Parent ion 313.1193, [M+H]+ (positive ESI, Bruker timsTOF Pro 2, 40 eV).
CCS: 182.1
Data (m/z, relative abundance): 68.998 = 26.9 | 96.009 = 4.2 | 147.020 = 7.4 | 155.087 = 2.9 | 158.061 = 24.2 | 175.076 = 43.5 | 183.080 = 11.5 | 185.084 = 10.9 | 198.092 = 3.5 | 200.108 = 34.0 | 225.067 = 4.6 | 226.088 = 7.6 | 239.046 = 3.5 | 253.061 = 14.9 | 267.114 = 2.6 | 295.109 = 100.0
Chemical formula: C17H16N2O4. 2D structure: CC1(C)Cc2cc(C=Cc3ncc(C(=O)O)c(=O)[nH]3)ccc2O1.
